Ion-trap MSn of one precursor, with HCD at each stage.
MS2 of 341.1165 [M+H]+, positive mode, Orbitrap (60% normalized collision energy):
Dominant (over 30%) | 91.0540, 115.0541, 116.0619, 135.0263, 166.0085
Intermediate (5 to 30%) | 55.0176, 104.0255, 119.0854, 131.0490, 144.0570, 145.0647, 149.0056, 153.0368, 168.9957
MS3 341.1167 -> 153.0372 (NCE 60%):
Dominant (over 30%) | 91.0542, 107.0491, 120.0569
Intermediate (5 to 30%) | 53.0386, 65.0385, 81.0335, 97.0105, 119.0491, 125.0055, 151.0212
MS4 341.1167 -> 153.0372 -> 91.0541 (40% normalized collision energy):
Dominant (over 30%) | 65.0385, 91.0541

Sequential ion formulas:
C15H21N2O5S+ -(C7H12N2O4)-> C8H9OS+ -(CH2OS)-> C7H7+
Neutral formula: C15H20N2O5S
Structure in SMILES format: CC(C)c1ccc(C(=O)O)cc1S(=O)(=O)N1CCNC(=O)CC1
